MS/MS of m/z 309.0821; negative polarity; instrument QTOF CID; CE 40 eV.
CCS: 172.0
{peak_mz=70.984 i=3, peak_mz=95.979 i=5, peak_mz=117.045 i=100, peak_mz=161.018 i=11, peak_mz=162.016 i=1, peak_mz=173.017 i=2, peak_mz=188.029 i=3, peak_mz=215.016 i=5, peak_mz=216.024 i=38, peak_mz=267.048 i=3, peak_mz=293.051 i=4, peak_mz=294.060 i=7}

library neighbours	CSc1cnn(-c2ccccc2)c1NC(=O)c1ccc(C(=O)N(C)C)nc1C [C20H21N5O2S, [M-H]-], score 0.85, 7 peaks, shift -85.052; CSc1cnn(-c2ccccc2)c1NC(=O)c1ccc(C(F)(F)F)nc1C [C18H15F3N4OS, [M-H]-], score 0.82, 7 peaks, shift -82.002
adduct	[M-H]-
formula	C16H14N4OS
rdbe	12
groups	amide; thioether; benzene ring; pyridine; pyrazole
smiles	n1cc(SC)c(NC(=O)c2cccnc2)n1-c1ccccc1
name	N-[4-(methylsulfanyl)-1-phenyl-1H-pyrazol-5-yl]pyridine-3-carboxamide
